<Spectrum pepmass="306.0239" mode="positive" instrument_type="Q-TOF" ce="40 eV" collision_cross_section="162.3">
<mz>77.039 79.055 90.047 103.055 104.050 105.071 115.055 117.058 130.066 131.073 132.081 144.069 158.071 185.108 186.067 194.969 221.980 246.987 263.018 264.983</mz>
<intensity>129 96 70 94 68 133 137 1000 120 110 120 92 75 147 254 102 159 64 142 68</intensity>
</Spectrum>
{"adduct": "[M+H]+", "formula": "C13H12BrN3O", "smiles": "C(C=C)Nc1cccc(Oc2ncc(Br)cn2)c1"}
